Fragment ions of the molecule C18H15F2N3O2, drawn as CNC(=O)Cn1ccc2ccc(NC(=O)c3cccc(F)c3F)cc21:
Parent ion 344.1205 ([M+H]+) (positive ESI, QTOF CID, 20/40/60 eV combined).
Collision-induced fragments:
mass/charge: 344.1203,285.0836,146.0608,144.0689,141.0159,118.0654,117.0579,113.0205
abundance: 354,1000,191,34,716,45,74,193
ion: C18H16F2N3O2+,C16H11F2N2O+,-,-,C7H3F2O+,C8H8N+,-,C6H3F2+
CCS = 175.8
